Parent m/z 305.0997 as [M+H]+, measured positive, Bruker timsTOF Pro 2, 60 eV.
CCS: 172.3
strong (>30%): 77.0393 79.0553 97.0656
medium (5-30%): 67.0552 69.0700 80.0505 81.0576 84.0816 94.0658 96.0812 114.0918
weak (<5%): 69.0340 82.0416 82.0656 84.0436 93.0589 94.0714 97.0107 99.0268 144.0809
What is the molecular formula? C12H20N2O3S2. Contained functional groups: primary amine, sulfonamide, thiophene. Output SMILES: Cc1cc(S(=O)(=O)NC2(CN)CCOCC2)sc1C. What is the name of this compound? N-[4-(aminomethyl)oxan-4-yl]-4,5-dimethylthiophene-2-sulfonamide.
